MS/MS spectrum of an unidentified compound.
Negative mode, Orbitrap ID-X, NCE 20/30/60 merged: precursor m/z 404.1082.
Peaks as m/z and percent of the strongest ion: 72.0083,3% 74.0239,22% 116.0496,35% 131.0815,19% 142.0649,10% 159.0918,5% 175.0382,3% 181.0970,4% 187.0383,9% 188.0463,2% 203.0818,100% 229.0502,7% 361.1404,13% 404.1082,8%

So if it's [M-H]-, the molecule itself is 404.1082 + 1.0073 = 405.1155 Da.
Mass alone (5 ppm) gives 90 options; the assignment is C22H19N3O3S, error +1.9 ppm, RDBE 15.
Product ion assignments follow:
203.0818 C11H11N2O2-, loss of C11H7NOS
159.0918 C10H11N2-, loss of C12H7NO3S
116.0496 C8H6N-, loss of C14H12N2O3S
74.0239 C2H4NO2-, loss of C20H14N2OS; glycinate
72.0083 C2H2NO2-, loss of C20H16N2OS
Fragments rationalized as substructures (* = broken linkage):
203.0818 *NC(Cc1c[nH]c2ccccc12)C(=O)O
159.0918 *NC(*)Cc1c[nH]c2ccccc12
116.0496 *c1c[nH]c2ccccc12
74.0239 *NC(*)C(=O)O
What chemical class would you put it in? Organic acids and derivatives > Carboxylic acids and derivatives
Structure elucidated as O=C(Cc1csc(-c2ccccc2)n1)NC(Cc1c[nH]c2ccccc12)C(=O)O; its formula is C22H19N3O3S.
